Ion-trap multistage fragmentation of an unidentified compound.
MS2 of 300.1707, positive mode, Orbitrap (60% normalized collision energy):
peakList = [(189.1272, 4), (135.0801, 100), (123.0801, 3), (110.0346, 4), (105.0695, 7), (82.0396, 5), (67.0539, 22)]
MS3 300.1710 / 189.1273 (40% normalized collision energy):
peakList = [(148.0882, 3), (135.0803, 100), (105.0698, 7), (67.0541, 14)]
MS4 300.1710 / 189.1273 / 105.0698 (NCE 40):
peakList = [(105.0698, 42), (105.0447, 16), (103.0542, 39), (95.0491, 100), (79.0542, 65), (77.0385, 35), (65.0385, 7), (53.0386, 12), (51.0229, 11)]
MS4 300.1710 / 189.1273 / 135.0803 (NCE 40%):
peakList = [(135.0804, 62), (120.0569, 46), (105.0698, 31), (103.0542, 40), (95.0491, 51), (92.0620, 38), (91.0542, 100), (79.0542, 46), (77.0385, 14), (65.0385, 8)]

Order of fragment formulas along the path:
C17H22N3O2+, minus C4H5N3O gives C13H17O+, minus C5H8O gives C8H9+
C17H22N3O2+, minus C4H5N3O gives C13H17O+, minus C4H6 gives C9H11O+
Question: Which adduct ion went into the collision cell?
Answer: [M+H]+
Question: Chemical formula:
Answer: C17H21N3O2
Question: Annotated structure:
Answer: COc1cc(C2(C(=O)Nc3cn[nH]c3)CCCC2)ccc1C
